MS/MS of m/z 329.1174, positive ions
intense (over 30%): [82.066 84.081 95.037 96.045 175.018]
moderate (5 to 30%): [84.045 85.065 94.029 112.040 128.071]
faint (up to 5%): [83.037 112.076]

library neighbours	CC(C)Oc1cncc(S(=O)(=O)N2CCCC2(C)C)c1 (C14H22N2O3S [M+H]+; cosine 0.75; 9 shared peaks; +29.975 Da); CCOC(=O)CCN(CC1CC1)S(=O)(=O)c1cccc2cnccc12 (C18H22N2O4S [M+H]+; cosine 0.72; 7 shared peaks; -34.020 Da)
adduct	[M+H]+
formula	C14H20N2O5S
fragments	96.045 C5H6NO+; 95.037 C5H5NO+; 82.066 C5H8N+
smiles	CC(C)Oc1cncc(S(=O)(=O)N2CCCC2(C)C(=O)O)c1
instrument	Bruker timsTOF Pro 2
collision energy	60 eV
ccs	173.9
